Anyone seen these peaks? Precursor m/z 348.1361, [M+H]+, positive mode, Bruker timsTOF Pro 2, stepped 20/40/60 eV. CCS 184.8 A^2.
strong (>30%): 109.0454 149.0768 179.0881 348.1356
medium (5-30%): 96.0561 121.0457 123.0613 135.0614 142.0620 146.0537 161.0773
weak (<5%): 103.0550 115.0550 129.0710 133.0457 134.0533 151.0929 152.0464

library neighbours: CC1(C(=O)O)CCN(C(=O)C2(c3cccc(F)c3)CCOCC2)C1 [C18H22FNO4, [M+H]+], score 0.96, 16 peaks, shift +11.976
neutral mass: 347.1281
candidate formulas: C17H18FN3O4 (+2.0 ppm), C13H23ClN5O2P (+3.0 ppm), C9H22FN5O6S (+3.9 ppm), C17H21N3O3S (-4.4 ppm), C17H21ClF3NO (+7.0 ppm); 74 CHNOPSFCl formulas within 10 ppm
formula: C17H18FN3O4
fragments: 179.0881 C11H12FO+, 161.0773 C11H10F+, 149.0768 C10H10F+, 135.0614 C9H8F+, 109.0454 C7H6F+
rdbe: 10
smiles: O=C(O)Cn1ccc(NC(=O)C2(c3cccc(F)c3)CCOCC2)n1
